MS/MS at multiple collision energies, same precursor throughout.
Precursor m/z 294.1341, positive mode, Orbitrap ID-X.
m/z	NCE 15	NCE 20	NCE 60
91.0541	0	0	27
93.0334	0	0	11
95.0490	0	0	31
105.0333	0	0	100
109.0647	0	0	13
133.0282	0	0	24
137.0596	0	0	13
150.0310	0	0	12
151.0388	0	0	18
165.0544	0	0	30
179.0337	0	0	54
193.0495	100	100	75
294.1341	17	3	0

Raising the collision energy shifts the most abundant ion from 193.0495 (C10H9O4+) to 105.0333 (C7H5O+).
{"adduct": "[M+H]+", "fragments": "193.0495 C10H9O4+; 179.0337 C9H7O4+; 165.0544 C9H9O3+; 151.0388 C8H7O3+; 150.0310 C8H6O3+; 137.0596 C8H9O2+; 133.0282 C8H5O2+; 109.0647 C7H9O+", "formula": "C15H19NO5", "smiles": "COc1cc(C)c(C(=O)NCC2CCCO2)cc1C(=O)O", "name": "2-methoxy-4-methyl-5-{[(oxolan-2-yl)methyl]carbamoyl}benzoic acid"}
